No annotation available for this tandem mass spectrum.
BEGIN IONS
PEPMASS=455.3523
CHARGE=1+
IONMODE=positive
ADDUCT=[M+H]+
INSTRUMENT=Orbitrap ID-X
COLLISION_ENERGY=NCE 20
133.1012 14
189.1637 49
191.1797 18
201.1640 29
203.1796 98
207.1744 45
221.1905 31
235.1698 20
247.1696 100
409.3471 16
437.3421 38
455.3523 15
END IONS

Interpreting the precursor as [M+H]+ gives M = 455.3523 - 1.0073, i.e. 454.3450 Da.
Tolerance 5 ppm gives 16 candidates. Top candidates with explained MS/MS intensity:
C30H46O3 +0.7 ppm, 100%
C23H46N6OS -0.8 ppm, 97%
C25H47ClN4O +2.6 ppm, 90%
C24H47N4O2P +3.0 ppm, 100%
C23H43FN6O2 +4.1 ppm, 100%
Rather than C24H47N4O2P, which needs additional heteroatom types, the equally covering C30H46O3 is selected (+0.7 ppm, RDBE 8).
Diagnostic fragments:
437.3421 C30H45O2+, loss of water (H2O)
247.1696 C16H23O2+, loss of C14H24O
221.1905 C15H25O+, loss of C15H22O2
207.1744 C14H23O+, loss of C16H24O2
203.1796 C15H23+, loss of C15H24O3
201.1640 C15H21+, loss of C15H26O3
189.1637 C14H21+, loss of C16H26O3
Parts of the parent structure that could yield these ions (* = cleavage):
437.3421 *C1CCC2(C)C(CCC3(C)C2C=CC24OC(=O)C5(CCC(C)C(C)C52)CCC34C)C1(C)C
247.1696 *C=CC12OC(=O)C3(CCC(C)C(C)C31)CCC2(*)C
207.1744 *C1C(*)(C)CCC2C(C)(C)C(O)CCC12C
npclassifier: Terpenoids; Triterpenoids
On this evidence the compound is 3-Hydroxy-11-ursen-28,13-olide (C30H46O3), SMILES CC1CCC23CCC4(C)C5(C)CCC6C(C)(C)C(O)CCC6(C)C5C=CC4(OC2=O)C3C1C.
